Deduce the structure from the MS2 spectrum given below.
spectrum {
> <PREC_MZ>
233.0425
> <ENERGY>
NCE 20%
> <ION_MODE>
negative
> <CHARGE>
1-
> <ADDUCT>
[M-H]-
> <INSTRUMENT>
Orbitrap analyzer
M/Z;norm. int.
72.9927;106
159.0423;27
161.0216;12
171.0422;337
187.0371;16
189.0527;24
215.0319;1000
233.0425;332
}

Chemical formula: C10H9F3O3
Inferred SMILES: O=C(O)C(O)Cc1cccc(C(F)(F)F)c1
